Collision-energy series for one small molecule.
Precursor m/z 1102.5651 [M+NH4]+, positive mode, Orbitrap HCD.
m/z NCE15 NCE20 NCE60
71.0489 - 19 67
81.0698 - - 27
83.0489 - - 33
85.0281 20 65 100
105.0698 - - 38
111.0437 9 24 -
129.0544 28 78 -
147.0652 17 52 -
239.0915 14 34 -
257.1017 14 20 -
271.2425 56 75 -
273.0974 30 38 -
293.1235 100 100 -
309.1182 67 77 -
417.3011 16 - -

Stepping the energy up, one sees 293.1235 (C12H21O8+) lose its lead to 85.0281 (C4H5O2+).
Peak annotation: 309.1182 C12H21O9+; 293.1235 C12H21O8+; 273.0974 C12H17O7+; 147.0652 C6H11O4+; 129.0544 C6H9O3+; 111.0437 C6H7O2+; 85.0281 C4H5O2+; 83.0489 C5H7O+. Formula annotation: C50H84O25. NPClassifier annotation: Terpenoids / Sesquiterpenoids. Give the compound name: Capsianoside ii. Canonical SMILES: C=CC(C)(CCC=C(C)CCC=C(C)CCC=C(C)COC1OC(C)C(O)C(OC2OC(COC3OC(C)C(O)C(O)C3O)C(O)C(O)C2O)C1O)OC1OC(CO)C(O)C(O)C1OC1OC(CO)C(O)C(O)C1O. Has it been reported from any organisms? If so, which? Capsicum annuum.
